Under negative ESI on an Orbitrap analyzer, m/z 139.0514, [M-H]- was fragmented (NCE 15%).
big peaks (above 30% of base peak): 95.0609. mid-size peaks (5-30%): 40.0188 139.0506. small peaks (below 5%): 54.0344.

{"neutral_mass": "140.0586", "formula": "C6H8N2O2", "neutral_losses": "CO2 (carbon dioxide) to 95.0609", "smiles": "CCc1cc(C(=O)O)n[nH]1", "name": "5-ethyl-1H-pyrazole-3-carboxylic Acid"}
